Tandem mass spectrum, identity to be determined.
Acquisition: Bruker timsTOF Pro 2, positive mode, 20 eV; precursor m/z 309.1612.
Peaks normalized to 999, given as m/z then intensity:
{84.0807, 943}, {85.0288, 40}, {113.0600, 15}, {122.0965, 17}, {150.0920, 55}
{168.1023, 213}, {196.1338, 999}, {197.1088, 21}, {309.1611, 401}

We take [M+H]+, so the intact neutral weighs 309.1612 - 1.0073 = 308.1539 Da.
Candidates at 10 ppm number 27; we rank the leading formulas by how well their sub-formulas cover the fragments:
C16H21FN2O3 +1.0 ppm, 100%
C19H20N2O2 +4.7 ppm, 100%
C9H18F2N8O2 +6.0 ppm, 100%
C12H17FN8O +9.7 ppm, 100%
The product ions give C16H21FN2O3 and C19H20N2O2 the same support; formula: C16H21FN2O3 (+1.0 ppm, RDBE 7).
Fragment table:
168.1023 C9H14NO2+, loss of C7H8FNO
85.0288 C4H5O2+, loss of C12H17FN2O
84.0807 C5H10N+, loss of C11H12FNO3; tetrahydropyridinium (piperidine type)
The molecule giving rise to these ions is CCOC1CC1C(=O)N1CCCC(Oc2ncccc2F)C1 (C16H21FN2O3).
